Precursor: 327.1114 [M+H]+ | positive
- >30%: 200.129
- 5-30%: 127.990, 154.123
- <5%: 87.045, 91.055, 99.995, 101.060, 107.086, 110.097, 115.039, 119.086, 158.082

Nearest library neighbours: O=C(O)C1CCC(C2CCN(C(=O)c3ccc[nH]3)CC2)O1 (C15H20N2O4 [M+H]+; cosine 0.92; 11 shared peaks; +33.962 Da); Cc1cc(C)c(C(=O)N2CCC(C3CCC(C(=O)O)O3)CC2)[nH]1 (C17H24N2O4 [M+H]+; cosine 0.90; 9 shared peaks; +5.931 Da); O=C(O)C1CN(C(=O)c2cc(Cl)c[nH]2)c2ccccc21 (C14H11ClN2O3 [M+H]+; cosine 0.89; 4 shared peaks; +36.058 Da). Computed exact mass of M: 326.1033. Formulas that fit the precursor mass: C15H19ClN2O4 (+2.4 ppm), C21H14N2O2 (-4.3 ppm), C8H13F3N8O3 (-6.6 ppm); 65 CHNOPSFCl formulas within 10 ppm. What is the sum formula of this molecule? C15H19ClN2O4. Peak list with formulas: 200.129 C10H18NO3+, 154.123 C9H16NO+, 127.990 C5H3ClNO+, 87.045 C4H7O2+. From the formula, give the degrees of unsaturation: 7. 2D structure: O=C(O)C1CCC(C2CCN(C(=O)c3cc(Cl)c[nH]3)CC2)O1. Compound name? (2R,5S)-5-[1-(4-chloro-1H-pyrrole-2-carbonyl)piperidin-4-yl]oxolane-2-carboxylic acid. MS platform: Bruker timsTOF Pro 2. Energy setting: 40 eV. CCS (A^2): 170.0.
